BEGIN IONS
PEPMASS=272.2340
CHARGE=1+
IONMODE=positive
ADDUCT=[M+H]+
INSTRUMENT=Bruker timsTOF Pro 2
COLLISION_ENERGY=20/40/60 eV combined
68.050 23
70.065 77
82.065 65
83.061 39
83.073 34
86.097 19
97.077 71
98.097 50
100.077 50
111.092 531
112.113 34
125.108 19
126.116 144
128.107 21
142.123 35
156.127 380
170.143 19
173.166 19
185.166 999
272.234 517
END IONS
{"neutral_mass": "271.2260", "precursor_ion": "C14H30N3O2+", "formula": "C14H29N3O2", "smiles": "CCC1CN(CCC(=O)N(C)C)CCN1CCOC"}
